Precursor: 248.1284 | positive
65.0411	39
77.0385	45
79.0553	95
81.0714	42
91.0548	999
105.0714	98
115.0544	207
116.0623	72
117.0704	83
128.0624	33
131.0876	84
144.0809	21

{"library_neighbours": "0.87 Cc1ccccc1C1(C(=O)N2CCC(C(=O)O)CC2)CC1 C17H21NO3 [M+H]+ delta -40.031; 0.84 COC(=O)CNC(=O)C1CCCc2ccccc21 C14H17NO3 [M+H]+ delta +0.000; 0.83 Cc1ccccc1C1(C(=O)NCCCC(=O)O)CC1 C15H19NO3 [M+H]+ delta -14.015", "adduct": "[M+H]+", "neutral_mass": "247.1208", "formula": "C14H17NO3", "smiles": "O=C(O)C(=O)N1CCC(Cc2ccccc2)CC1", "instrument": "Bruker timsTOF Pro 2", "collision_energy": "60 eV", "ccs": "160.9"}
